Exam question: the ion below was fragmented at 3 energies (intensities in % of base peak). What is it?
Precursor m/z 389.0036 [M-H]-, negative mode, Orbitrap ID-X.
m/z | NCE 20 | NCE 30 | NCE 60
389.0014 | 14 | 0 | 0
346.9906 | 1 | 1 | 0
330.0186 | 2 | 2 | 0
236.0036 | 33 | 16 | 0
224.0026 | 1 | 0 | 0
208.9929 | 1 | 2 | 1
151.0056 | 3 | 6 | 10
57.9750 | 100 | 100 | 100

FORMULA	C17H12Cl2N4OS
NAME	1,7-bis(4-chlorophenyl)-2-thioxo-1,2,3,7-tetrahydro[1,2,4]triazolo[1,5-a]pyrazin-6(5H)-one
SMILES	Clc1ccc(N2C(=S)NN3CC(=O)N(c4ccc(Cl)cc4)C=C32)cc1
